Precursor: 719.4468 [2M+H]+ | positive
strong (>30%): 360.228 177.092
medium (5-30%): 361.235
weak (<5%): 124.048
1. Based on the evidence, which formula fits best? C20H29N3O3
2. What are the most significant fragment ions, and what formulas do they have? 360.228 C20H30N3O3+; 177.092 C11H13O2+
3. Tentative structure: C12CN(Cc3ccc4c(c3)OCCCCO4)CCC1N(C(C)C)C(=O)N2
4. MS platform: Bruker timsTOF Pro 2
5. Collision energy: 40 eV
6. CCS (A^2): 258.9
